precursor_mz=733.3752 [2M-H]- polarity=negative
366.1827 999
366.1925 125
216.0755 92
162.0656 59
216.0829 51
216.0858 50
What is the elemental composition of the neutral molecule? C21H25N3O3. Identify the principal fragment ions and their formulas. 366.1827 C21H24N3O3-, 162.0656 C8H8N3O-. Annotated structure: Cc1ccc(C(C)C)c(OC(C)C(=O)N2CC(=O)Nc3c(C)ccnc32)c1. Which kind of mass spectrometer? Bruker timsTOF Pro 2. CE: 40 eV. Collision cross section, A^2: 273.7.
